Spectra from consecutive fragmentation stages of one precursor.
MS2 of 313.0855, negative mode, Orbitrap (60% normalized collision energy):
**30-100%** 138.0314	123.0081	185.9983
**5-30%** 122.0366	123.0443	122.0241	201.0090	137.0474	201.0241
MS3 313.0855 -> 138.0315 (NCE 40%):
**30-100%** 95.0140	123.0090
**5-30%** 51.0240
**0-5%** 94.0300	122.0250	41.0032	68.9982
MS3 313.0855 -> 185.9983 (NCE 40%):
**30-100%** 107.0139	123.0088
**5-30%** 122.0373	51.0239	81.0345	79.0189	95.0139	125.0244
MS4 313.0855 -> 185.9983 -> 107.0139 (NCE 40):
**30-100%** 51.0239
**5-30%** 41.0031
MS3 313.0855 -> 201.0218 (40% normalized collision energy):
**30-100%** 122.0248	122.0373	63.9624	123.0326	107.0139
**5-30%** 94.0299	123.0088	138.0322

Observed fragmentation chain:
C13H17N2O5S- -(C6H11N2O)-> C7H6O4S-
C13H17N2O5S- -(C5H8N2O)-> C8H9O4S-
adduct: [M-H]-
formula: C13H18N2O5S
smiles: COc1ccc(S(=O)(=O)NCC(=O)NC2CC2)cc1OC
